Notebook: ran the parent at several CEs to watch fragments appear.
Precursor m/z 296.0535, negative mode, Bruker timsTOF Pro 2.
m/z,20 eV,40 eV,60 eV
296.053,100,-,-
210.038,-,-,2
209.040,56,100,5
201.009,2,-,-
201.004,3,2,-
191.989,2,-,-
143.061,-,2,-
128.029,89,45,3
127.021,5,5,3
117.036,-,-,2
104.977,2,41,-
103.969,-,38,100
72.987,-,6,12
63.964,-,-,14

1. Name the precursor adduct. [M-H]-
2. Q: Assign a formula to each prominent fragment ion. 128.029 C4H6N3S-, 63.964 O2S-
3. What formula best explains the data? C12H15N3O2S2
4. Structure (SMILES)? CCc1nnc(NS(=O)(=O)CCc2ccccc2)s1
